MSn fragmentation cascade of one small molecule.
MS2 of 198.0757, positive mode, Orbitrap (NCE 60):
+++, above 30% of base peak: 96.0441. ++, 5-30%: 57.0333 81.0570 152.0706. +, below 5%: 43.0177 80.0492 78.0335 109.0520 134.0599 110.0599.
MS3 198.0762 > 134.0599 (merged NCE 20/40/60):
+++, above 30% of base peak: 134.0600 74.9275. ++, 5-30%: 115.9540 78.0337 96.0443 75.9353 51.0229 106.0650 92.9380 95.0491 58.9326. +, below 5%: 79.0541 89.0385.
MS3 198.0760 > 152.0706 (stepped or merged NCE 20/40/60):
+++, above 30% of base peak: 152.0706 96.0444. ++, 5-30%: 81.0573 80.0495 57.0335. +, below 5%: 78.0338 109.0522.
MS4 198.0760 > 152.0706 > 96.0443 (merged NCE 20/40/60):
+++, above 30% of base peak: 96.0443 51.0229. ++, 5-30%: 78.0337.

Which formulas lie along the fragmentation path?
C9H12NO4+ -(CH4O3)-> C8H8NO+
C9H12NO4+ -(CH2O2)-> C8H10NO2+ -(C3H4O)-> C5H6NO+
Which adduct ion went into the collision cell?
[M+H]+
Which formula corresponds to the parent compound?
C9H11NO4
Annotated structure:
CC(O)(Cn1ccccc1=O)C(=O)O
